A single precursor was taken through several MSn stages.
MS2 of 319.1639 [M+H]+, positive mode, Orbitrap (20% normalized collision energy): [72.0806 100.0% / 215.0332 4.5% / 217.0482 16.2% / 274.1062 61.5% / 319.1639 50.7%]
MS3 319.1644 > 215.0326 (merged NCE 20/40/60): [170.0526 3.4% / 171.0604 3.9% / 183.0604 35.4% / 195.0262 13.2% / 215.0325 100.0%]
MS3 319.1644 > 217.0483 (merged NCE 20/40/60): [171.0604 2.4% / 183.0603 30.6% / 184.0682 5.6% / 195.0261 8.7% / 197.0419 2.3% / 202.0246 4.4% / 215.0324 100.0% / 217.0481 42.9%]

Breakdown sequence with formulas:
C18H24FN2S+ -(C5H16N2)-> C13H8FS+
C18H24FN2S+ -(C5H14N2)-> C13H10FS+
1. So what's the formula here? C18H23FN2S
2. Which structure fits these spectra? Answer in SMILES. CN(C)CCN(C)Cc1ccccc1Sc1ccccc1F
